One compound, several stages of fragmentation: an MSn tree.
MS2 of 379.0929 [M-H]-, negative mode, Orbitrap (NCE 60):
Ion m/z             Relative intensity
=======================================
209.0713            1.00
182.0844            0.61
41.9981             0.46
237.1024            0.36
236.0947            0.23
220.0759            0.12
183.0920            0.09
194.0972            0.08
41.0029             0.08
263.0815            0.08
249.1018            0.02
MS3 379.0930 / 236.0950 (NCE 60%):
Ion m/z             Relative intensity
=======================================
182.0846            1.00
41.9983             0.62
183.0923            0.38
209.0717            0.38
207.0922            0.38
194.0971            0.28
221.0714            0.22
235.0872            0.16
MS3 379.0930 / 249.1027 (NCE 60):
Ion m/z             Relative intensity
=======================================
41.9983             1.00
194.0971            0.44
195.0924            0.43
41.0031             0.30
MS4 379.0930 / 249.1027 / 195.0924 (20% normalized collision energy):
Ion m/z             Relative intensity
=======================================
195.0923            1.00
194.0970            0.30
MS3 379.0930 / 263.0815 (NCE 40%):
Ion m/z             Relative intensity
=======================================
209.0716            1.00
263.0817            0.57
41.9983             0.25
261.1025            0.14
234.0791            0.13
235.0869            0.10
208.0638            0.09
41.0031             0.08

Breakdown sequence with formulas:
C20H15N2O6-, minus C5H3O5 gives C15H12N2O-
C20H15N2O6-, minus C4H2O5 gives C16H13N2O-, minus C3H2O gives C13H11N2-
C20H15N2O6-, minus C4H4O4 gives C16H11N2O2-
Composition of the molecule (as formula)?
C20H16N2O6
Molecule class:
Benzenoids > Benzene and substituted derivatives > Biphenyls and derivatives
SMILES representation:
O=C(O)C=CC(=O)Nc1ccc(-c2ccc(NC(=O)C=CC(=O)O)cc2)cc1
